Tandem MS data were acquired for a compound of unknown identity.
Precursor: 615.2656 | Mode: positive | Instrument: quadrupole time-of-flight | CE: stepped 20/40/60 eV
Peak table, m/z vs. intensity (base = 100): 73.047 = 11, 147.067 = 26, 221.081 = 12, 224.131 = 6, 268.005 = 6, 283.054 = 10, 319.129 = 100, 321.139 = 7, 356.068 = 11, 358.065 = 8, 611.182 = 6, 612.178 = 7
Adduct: [2M+Na]+
Molecular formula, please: C15H16N6O
Putative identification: N-[1-(2-methylphenyl)-1H-pyrazol-5-yl]-3-(4H-1,2,4-triazol-3-yl)propanamide
Candidate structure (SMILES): Cc1ccccc1-n1nccc1NC(=O)CCc1nnc[nH]1
